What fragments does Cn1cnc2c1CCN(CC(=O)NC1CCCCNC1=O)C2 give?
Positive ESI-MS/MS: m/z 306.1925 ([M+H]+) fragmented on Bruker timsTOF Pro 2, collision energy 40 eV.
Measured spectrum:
70.065 / 2; 84.081 / 10; 94.053 / 5; 109.077 / 100; 113.108 / 16;
121.077 / 6; 123.093 / 2; 129.102 / 7; 141.103 / 63; 150.103 / 19;
169.099 / 2; 198.125 / 3
Collision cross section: 166.5
